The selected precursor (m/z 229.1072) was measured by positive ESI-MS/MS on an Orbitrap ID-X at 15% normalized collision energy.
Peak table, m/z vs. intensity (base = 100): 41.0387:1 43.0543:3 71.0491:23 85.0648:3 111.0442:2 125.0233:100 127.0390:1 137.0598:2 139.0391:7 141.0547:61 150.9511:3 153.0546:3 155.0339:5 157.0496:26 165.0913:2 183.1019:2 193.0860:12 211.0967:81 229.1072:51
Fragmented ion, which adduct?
[M+H]+
Chemical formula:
C11H16O5
So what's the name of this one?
(1'S,2'R)-LL-P880gamma
Structure, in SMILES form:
CCCC(O)C(O)c1cc(OC)cc(=O)o1
